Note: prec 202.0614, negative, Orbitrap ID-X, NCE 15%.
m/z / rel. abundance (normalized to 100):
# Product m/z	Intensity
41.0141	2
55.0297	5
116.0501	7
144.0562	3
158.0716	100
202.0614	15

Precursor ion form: [M-H]-
Chemical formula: C10H9N3O2
Record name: 2-(3-phenyl-1H-1,2,4-triazol-1-yl)acetic acid
Canonical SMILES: O=C(O)Cn1cnc(-c2ccccc2)n1
